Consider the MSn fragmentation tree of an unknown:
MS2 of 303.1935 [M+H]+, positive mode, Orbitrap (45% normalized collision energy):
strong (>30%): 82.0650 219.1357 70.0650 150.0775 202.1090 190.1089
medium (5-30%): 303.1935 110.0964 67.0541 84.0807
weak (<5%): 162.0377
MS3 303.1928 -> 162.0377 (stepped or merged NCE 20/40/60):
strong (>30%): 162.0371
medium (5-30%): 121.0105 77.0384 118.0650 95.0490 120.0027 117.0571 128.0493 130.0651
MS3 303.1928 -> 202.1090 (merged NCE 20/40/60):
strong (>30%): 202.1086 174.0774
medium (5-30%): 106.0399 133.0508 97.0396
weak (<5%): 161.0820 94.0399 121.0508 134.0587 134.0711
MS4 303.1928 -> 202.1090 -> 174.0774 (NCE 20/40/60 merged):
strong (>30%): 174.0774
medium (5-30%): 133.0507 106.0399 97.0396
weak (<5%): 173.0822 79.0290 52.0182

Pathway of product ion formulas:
C15H23N6O+ -(C5H11NO)-> C10H12N5+ -(C2H4)-> C8H8N5+
Q: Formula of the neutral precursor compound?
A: C15H22N6O
Q: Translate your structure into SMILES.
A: Cc1nnc2c(NC3CCN(C4CCOCC4)C3)nccn12
